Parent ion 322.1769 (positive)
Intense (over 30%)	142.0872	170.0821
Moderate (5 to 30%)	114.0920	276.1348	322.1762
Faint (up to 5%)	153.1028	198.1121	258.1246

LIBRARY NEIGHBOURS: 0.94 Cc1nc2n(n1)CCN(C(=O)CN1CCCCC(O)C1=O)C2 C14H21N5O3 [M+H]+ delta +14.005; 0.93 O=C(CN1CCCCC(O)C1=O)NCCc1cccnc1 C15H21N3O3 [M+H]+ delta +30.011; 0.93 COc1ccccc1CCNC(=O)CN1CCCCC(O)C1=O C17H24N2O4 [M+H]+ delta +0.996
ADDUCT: [M+H]+
NEUTRAL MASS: 321.1689
CANDIDATE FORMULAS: C16H23N3O4 (+2.4 ppm), C15H28ClNO4 (-3.3 ppm), C14H20FN7O (-5.3 ppm), C11H23F4N3O3 (+6.4 ppm), C13H27N3O4S (-8.1 ppm); 25 CHNOPSFCl formulas within 10 ppm
FORMULA: C16H23N3O4
RDBE: 7
SMILES: c1(OCC)ncc(C)cc1NC(=O)CN1CCCCC(O)C1=O
INSTRUMENT: Bruker timsTOF Pro 2
COLLISION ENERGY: 20 eV
CCS: 177.3
